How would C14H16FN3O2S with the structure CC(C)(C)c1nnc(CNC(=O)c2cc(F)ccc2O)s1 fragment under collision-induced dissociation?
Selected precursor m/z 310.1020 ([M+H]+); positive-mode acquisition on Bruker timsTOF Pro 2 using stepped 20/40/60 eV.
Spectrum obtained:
strong (>30%): 139.0198 143.0645 172.0912
medium (5-30%): 83.0301 87.0020 111.0246 310.1027
